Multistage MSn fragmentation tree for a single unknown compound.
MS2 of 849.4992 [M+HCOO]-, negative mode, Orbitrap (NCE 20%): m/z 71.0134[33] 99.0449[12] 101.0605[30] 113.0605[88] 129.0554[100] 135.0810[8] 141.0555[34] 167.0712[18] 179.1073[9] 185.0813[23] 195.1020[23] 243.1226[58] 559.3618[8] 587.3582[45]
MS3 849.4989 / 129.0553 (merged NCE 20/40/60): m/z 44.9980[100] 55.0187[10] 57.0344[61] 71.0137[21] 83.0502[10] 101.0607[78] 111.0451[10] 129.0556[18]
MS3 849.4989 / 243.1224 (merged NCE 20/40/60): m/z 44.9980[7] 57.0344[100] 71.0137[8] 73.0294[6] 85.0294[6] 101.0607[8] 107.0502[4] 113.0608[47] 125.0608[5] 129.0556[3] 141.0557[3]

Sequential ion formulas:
C46H73O14-, minus C40H64O11 gives C6H9O3-
- Formula: C45H72O12
- Which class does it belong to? Phenylpropanoids and polyketides / Macrolides and analogues
- Which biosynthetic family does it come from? Polyketides > Macrolides
- Enter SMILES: CCC1C=CC=CCC(C)C(O)C(C)(O)C(=O)C(C)C(O)C(C)C(=O)C(C)C(O)C(C)C=CC(=O)OC2C(C)C(CC1)OC1(OC(CC(C)O)C(C)CC1=O)C2C
- What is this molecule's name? Oligomycin B
